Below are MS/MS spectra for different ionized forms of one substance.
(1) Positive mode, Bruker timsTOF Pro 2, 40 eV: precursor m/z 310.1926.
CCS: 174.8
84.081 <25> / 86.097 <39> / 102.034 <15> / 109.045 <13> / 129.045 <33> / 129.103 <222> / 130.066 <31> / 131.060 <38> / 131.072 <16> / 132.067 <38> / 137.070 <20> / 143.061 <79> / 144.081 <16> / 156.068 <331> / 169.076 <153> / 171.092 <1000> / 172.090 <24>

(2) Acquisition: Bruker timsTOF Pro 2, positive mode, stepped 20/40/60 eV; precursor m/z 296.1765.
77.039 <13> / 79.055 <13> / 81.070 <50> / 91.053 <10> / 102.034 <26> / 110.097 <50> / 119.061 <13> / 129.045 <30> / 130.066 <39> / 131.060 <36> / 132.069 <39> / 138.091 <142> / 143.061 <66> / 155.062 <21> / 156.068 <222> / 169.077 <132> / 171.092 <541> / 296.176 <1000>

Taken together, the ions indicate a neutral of 327.1959 from 310.1926 as [M+H-H2O]+, 327.1954 from 296.1765 as [M+H-CH3OH]+.
{"formula": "C19H25N3O2", "fragments": "from the [M+H-CH3OH]+ precursor, 171.092 C11H11N2+; 169.077 C11H9N2+; 156.068 C10H8N2+; 143.061 C9H7N2+; 138.091 C8H12NO+", "smiles": "COC(=O)C1CCC(NCc2nc3ccccc3n2C2CC2)CC1"}
